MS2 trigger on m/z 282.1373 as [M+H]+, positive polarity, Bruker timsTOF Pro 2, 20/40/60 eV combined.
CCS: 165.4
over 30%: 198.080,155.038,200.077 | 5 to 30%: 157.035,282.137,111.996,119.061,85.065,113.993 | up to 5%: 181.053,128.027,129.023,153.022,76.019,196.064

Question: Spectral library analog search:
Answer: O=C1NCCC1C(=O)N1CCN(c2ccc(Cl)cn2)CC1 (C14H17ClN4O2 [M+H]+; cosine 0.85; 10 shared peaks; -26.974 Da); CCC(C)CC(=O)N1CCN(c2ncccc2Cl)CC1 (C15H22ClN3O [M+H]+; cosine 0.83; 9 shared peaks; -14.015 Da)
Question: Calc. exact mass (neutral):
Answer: 281.1295
Question: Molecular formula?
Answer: C14H20ClN3O
Question: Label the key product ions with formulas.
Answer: 198.080 C9H13ClN3+, 155.038 C7H8ClN2+, 111.996 C5H3ClN+
Question: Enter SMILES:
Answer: CCCCC(=O)N1CCN(c2ccc(Cl)cn2)CC1
